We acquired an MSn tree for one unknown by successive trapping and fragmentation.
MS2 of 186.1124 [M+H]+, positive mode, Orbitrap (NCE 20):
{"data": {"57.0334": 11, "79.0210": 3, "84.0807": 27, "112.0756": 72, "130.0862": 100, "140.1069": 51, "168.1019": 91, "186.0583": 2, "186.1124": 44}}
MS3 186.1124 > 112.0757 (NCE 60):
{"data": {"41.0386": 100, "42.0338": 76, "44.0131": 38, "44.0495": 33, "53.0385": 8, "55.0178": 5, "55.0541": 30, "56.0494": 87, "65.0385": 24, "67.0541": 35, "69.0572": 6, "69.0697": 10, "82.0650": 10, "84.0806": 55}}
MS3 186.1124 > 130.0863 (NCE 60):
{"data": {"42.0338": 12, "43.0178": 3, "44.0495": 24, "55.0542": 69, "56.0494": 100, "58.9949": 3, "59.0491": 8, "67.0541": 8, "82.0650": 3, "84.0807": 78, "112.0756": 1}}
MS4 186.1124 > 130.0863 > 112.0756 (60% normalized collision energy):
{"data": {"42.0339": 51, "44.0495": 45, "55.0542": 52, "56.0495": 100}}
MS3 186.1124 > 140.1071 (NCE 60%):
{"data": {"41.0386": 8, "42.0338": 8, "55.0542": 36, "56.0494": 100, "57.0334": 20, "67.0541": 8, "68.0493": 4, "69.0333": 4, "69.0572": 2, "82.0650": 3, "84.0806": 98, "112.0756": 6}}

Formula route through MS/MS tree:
C9H16NO3+ -(C3H6O2)-> C6H10NO+
C9H16NO3+ -(C3H4O)-> C6H12NO2+ -(H2O)-> C6H10NO+
C9H16NO3+ -(CH2O2)-> C8H14NO+
{"formula": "C9H15NO3", "smiles": "OC(=O)C1CCCN(C(=O)CC)C1"}
